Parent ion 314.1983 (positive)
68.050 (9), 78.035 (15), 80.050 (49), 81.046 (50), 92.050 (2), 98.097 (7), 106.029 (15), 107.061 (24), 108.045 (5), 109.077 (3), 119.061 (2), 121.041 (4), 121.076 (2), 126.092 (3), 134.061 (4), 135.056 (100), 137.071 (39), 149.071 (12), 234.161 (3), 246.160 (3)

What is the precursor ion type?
[M+H]+
Possible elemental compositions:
C17H23N5O (+2.4 ppm), C12H29FN3O3P (-6.5 ppm), C12H23F4N5 (+6.6 ppm); 16 CHNOPSFCl formulas within 10 ppm
Formula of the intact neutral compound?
C17H23N5O
Major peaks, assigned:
137.071 C7H9N2O+, 135.056 C7H7N2O+, 107.061 C6H7N2+, 81.046 C4H5N2+, 80.050 C5H6N+
Candidate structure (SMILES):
CC1CCN(C(=O)c2ccc(N(C)Cc3ncc[nH]3)nc2)CC1
MS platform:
Bruker timsTOF Pro 2
Which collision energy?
60 eV
Collision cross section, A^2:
184.2
